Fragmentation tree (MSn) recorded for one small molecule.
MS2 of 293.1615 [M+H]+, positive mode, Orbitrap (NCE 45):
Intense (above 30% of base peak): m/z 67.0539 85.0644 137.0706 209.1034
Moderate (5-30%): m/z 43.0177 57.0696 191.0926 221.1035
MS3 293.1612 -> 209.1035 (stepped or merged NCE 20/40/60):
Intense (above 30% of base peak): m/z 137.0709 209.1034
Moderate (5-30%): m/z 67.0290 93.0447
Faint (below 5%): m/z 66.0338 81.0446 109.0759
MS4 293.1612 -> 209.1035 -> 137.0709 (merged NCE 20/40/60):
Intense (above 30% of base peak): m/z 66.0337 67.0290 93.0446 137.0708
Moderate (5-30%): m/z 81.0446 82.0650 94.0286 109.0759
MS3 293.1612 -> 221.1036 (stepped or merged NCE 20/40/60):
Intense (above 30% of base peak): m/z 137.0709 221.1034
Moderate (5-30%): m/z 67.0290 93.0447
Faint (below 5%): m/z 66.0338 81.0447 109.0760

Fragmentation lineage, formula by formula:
C14H21N4O3+ -(C5H8O)-> C9H13N4O2+
C14H21N4O3+ -(C4H8O)-> C10H13N4O2+
Composition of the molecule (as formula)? C14H20N4O3
Annotated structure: O=C(NCC1CCCO1)c1cc(N2CCOCC2)ncn1
